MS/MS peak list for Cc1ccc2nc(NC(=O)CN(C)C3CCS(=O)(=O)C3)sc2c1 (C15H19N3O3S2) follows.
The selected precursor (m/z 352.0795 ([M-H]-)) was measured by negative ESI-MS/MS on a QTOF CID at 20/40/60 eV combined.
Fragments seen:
# Product m/z,Int.
136.0223,4
148.0227,5
162.0262,5
163.0336,66
234.0711,46
260.0864,16
352.0793,100
Collision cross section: 185.8
